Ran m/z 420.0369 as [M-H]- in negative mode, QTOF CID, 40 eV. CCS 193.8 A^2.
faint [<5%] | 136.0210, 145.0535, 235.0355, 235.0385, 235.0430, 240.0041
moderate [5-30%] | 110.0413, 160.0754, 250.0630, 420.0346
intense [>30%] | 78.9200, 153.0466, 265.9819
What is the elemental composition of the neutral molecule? C18H17BrFN3O3
What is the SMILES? Cc1ccc(Br)cc1C(=O)N(C)CC(=O)Nc1ccc(F)c(C(N)=O)c1
